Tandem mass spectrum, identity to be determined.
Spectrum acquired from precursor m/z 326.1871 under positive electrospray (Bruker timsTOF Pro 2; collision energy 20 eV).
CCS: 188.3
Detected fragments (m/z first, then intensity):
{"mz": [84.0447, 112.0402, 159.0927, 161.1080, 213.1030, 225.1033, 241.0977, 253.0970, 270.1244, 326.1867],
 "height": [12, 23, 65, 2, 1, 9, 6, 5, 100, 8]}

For [M+H]+ the neutral molecule weighs 326.1871 - 1.0073 = 325.1798.
Formula: C19H23N3O2, +2.4 ppm, RDBE 10 (one of 28 candidates at 10 ppm).
Diagnostic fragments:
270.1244 C15H16N3O2+, loss of butene (C4H8)
253.0970 C15H13N2O2+, loss of C4H11N
241.0977 C14H13N2O2+, loss of C5H11N
225.1033 C14H13N2O+, loss of C5H11NO
159.0927 C10H11N2+, loss of C9H13NO2
84.0447 C4H6NO+, loss of C15H18N2O
Compound: CC(C)(C)N1CC(c2nc(-c3ccc4c(c3)CCC4)no2)CC1=O; Formula: C19H23N3O2
